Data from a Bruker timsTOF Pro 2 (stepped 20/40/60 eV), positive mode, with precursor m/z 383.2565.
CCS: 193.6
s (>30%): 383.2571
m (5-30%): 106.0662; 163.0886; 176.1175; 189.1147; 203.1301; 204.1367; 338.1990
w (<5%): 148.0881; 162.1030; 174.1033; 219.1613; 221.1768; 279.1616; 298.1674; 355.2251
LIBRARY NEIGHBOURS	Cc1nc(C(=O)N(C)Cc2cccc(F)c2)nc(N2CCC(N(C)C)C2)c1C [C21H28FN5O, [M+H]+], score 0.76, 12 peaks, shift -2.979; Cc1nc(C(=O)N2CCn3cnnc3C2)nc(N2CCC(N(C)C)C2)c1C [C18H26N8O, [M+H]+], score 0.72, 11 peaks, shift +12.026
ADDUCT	[M+H]+
FORMULA	C21H30N6O
PRECURSOR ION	C21H31N6O+
SMILES	Cc1ccc(CN(C)C(=O)c2nc(C)c(C)c(N3CCC(N(C)C)C3)n2)nc1
